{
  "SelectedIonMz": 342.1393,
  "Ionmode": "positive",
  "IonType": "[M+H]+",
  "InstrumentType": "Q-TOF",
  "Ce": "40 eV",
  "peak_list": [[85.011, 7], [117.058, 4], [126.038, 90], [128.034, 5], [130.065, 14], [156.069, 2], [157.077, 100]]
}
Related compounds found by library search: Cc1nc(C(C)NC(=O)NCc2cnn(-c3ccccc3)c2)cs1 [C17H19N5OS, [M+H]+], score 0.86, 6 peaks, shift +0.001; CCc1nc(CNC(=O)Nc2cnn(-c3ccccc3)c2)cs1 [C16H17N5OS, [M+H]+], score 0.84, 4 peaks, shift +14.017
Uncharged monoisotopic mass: 341.1310
MolecularFormula: C17H19N5OS
Peak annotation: 157.077 C10H9N2+, 126.038 C6H8NS+, 117.058 C8H7N+
Which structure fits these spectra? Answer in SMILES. s1cc(C(C)NC(=O)NCc2ccccc2-n2cccn2)nc1C
